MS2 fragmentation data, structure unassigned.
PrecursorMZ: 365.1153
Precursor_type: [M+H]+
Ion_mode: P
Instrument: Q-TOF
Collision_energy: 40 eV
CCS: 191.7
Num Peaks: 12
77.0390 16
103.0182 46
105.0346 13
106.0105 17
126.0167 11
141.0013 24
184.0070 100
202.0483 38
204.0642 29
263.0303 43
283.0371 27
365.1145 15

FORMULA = C15H19F3N2O3S
SMILES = O=C(NCC(F)(F)F)c1ccc(S(=O)(=O)NC2CCCCC2)cc1
